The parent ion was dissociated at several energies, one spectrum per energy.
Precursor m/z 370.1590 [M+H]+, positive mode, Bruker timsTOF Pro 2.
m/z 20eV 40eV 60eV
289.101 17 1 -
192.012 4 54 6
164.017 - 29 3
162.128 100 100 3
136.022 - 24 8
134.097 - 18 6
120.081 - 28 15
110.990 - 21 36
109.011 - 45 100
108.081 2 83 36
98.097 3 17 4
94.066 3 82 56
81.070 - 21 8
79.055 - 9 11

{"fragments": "289.101 C15H17N2O2S+, 192.012 C9H6NO2S+, 164.017 C8H6NOS+, 162.128 C11H16N+, 136.022 C7H6NS+, 134.097 C9H12N+, 120.081 C8H10N+, 108.081 C7H10N+", "formula": "C20H23N3O2S", "smiles": "Cn1cccc1C1CCCCCN1C(=O)Cc1coc(-c2cccs2)n1"}
